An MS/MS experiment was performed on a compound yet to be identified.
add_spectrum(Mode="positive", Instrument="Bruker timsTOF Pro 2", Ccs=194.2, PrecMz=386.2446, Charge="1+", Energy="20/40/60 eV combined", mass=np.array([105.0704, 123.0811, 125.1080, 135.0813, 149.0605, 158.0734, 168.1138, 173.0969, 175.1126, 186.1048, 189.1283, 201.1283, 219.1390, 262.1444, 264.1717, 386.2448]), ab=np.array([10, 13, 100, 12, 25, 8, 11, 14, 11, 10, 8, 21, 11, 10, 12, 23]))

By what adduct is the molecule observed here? [M+H]+
Monoisotopic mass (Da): 385.2365
Deduce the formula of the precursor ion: C22H32N3O3+
What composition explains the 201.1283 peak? C14H17O+
Molecular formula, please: C22H31N3O3
DBE: 9
Best-matching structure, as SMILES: COc1ccc(C)cc1C1(CNC(=O)NC2CCCCC2C#N)CCOCC1
Name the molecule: 1-(2-cyanocyclohexyl)-3-{[4-(2-methoxy-5-methylphenyl)oxan-4-yl]methyl}urea
